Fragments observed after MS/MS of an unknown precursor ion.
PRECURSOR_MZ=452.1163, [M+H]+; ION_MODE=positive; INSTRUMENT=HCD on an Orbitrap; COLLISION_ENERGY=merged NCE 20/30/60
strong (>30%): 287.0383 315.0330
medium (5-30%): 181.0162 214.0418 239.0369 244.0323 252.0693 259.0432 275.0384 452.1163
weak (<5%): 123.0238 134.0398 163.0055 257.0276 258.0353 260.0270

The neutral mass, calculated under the [M+H]+ assumption, is 452.1163 - 1.0073 = 451.1090 Da.
Elemental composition C24H19ClFN3O3 (-1.9 ppm, RDBE 16), picked from 135 formulas within 5 ppm.
Breaking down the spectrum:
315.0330 C16H9ClFN2O2+, loss of C8H11NO
287.0383 C15H9ClFN2O+, loss of C9H11NO2
275.0384 C14H9ClFN2O+, loss of C10H11NO2
259.0432 C14H9ClFN2+, loss of C10H11NO3
257.0276 C14H7ClFN2+, loss of C10H13NO3
239.0369 C14H8ClN2+, loss of C10H12FNO3
181.0162 C8H6ClN2O+, loss of C16H14FNO2
All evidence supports C24H19ClFN3O3 with the connectivity CCOc1ccccc1NC(=O)Cn1c(=O)nc(-c2ccccc2F)c2cc(Cl)ccc21.
